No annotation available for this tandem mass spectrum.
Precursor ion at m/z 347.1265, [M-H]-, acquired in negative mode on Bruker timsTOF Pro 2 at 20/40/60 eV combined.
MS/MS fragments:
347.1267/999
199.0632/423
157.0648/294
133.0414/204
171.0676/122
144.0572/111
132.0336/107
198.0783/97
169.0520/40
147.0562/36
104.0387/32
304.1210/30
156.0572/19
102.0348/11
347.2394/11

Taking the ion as [M-H]-, the neutral mass is 347.1265 + 1.0073 = 348.1338 Da.
Accurate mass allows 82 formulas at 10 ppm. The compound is C18H16N6O2 (+0.9 ppm, 14 rings plus double bonds).
Taking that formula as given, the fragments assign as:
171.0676 C9H7N4-, loss of C9H8N2O2
147.0562 C8H7N2O-, loss of C10H8N4O
144.0572 C8H6N3-, loss of C10H9N3O2
133.0414 C7H5N2O-, loss of C11H10N4O
Putative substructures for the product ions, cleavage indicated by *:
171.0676 *NCc1cccc(-c2nnc[nH]2)c1
147.0562 *c1cccc(-c2noc(*)n2)c1
144.0572 *c1cccc(-c2nnc[nH]2)c1
Taken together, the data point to c1(-c2nnc[nH]2)cccc(CNc2nc(-c3cccc(OC)c3)no2)c1 (C18H16N6O2).
